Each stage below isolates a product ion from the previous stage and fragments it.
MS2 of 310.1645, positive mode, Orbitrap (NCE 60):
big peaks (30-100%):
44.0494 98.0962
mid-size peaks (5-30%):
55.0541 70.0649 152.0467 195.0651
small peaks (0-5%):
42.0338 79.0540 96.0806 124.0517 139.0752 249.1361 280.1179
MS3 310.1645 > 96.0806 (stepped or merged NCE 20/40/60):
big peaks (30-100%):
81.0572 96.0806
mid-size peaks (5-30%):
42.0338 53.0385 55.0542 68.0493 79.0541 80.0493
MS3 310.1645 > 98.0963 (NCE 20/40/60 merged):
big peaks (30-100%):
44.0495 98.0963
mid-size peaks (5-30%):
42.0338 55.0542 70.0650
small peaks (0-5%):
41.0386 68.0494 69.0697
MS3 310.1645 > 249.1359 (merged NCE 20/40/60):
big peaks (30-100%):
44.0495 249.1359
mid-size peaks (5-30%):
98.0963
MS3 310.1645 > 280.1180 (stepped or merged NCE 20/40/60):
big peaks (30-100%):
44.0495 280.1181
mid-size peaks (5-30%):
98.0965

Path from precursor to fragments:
C16H24NO5+ -(C10H14O5)-> C6H10N+
C16H24NO5+ -(C10H12O5)-> C6H12N+
C16H24NO5+ -(C2H5O2)-> C14H19NO3+
C16H24NO5+ -(C2H6)-> C14H18NO5+
ADDUCT: [M+H]+
FORMULA: C16H23NO5
SMILES: COc1cc(C(=O)OC2CCN(C)CC2)cc(OC)c1OC
